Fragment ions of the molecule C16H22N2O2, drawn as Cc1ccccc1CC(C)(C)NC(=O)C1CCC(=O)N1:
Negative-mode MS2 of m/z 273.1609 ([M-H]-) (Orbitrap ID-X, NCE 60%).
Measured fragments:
Mass;Abund;label
82.0293;1.00;C4H4NO-
105.0705;0.76;C8H9-
98.0242;0.63;C4H4NO2-
126.0555;0.53;C6H8NO2-
56.0501;0.39;C3H6N-
41.9981;0.23;CNO-
70.0293;0.22;C3H4NO-
127.0510;0.15;C5H7N2O2-
